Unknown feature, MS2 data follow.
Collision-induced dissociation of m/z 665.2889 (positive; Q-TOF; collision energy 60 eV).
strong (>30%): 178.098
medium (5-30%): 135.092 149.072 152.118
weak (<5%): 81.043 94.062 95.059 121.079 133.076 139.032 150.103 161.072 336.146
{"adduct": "[2M+H]+", "formula": "C17H21ClN4O", "groups": "urea, benzene ring, piperidine, pyrazole, aryl chloride", "smiles": "c1cn[nH]c1C1CCN(C(=O)NCc2cc(Cl)ccc2C)CC1"}
